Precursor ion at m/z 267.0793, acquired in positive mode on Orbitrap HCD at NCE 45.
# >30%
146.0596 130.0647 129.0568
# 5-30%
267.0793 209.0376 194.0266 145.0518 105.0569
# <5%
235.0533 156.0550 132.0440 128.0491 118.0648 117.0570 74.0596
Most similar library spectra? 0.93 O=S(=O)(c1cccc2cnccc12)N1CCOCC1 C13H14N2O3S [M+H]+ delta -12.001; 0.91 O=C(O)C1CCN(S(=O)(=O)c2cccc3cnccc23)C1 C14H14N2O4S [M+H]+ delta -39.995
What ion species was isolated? [M+H]+
Candidate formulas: C12H14N2O3S (-1.8 ppm), C6H13F3N2O6 (-2.1 ppm), C10H8F2N6O (-2.8 ppm), C12H17ClF2S (+4.8 ppm); 16 CHNOPSFCl formulas within 5 ppm
State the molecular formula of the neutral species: C12H14N2O3S
Which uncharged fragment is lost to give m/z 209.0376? C3H6O
Any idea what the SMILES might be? COCCNS(=O)(=O)c1cccc2cnccc12
